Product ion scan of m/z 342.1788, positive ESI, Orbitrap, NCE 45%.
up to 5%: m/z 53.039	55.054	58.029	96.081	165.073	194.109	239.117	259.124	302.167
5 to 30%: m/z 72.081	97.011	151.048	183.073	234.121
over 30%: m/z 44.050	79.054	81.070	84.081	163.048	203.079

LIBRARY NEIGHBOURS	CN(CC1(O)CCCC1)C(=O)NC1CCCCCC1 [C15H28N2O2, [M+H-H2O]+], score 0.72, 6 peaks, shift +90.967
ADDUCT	[M+H]+
FORMULA	C17H22F3N3O
FRAGMENTS	203.079 C9H10F3N2+; 81.070 C6H9+; 79.054 C6H7+
SMILES	C#CCCCCC(=O)N(C)CC1CCc2nc(C(F)(F)F)cn2C1
